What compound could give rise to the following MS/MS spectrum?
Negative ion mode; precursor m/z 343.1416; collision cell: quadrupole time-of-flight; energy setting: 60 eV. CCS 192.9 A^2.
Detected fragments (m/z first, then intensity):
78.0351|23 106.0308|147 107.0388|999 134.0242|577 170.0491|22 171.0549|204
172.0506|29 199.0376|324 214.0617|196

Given [M-H]-, one obtains M = 343.1416 + 1.0073 = 344.1489 Da.
Within 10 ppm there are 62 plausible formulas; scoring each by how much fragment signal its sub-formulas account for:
C17H20N4O4 +1.2 ppm, 100%
C15H25FN4S2 -4.6 ppm, 100%
C15H17FN8O -6.0 ppm, 100%
Candidate C17H20N4O4 preferred (+1.2 ppm, RDBE 10); candidates such as C15H25FN4S2 achieve the same coverage only with more heteroatom kinds.
Given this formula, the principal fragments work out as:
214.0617 C11H8N3O2-, loss of C6H11NO2
171.0549 C10H7N2O-, loss of C7H12N2O3
134.0242 C7H4NO2-, loss of C10H15N3O2
106.0308 C6H4NO-, loss of C11H15N3O3
Explained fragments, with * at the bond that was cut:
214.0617 *Oc1ccc(NC(=O)c2cnn(C)c2)cc1
134.0242 *Oc1ccc(NC(*)=O)cc1
106.0308 *Nc1ccc(O*)cc1
Taken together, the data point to O(CC(=O)N1CCOCC1)c1ccc(NC(=O)c2cnn(C)c2)cc1 (C17H20N4O4).
